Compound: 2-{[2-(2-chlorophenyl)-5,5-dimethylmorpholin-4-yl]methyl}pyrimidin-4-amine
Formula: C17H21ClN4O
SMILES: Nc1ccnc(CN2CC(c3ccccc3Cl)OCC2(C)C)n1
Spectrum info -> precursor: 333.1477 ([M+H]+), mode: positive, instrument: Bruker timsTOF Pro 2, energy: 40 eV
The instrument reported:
strong (>30%): 109.0638 153.0344 244.0643 261.0909
medium (5-30%): 95.0481 96.0560 118.0656 123.0670 124.0747 125.0157 137.0820 139.0311 166.0425 208.0874 209.0952 225.1138
Collision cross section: 177.1
